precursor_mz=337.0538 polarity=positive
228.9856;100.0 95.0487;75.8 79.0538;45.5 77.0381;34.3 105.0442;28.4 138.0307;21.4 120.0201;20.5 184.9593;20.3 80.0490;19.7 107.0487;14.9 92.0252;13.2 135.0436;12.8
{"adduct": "[M+H]+", "formula": "C15H17BrN2O2", "diagnostic_ions": "107.0487 = hydroxybenzyl; 77.0381 = phenyl", "groups": "methoxy; secondary amine; benzene ring; pyridine; aryl bromide", "smiles": "COc1cc(CNCc2ccncc2)cc(Br)c1OC", "instrument": "Orbitrap ID-X", "collision_energy": "NCE 60"}
